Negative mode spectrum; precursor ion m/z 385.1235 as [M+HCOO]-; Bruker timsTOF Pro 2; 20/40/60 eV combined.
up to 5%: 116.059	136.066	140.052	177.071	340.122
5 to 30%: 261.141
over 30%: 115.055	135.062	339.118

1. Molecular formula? C16H21FN2O3S
2. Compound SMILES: CS(=O)(=O)N1CCCC(NC(=O)CC=Cc2ccccc2F)C1
